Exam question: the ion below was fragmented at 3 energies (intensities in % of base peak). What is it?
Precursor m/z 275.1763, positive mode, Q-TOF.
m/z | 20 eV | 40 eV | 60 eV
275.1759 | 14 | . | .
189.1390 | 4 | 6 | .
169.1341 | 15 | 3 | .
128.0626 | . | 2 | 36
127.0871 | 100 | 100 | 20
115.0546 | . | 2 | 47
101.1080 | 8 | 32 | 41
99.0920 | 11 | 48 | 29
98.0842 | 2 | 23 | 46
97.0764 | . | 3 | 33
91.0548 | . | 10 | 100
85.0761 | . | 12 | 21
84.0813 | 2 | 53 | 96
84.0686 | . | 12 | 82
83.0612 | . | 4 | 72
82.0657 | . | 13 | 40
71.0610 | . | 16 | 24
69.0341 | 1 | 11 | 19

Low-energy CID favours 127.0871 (C6H11N2O+), whereas high-energy CID favours 91.0548 (C7H7+).
1. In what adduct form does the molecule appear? [M+H]+
2. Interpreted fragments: 169.1341 C9H17N2O+, 128.0626 C10H8+, 127.0871 C6H11N2O+, 115.0546 C9H7+, 101.1080 C5H13N2+, 99.0920 C5H11N2+, 98.0842 C5H10N2+, 97.0764 C5H9N2+
3. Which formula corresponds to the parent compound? C16H22N2O2
4. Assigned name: (3R)-3-methyl-1-[(2RS,3RS)-2-phenyloxolane-3-carbonyl]piperazine
5. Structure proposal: CC1CN(C(=O)C2CCOC2c2ccccc2)CCN1
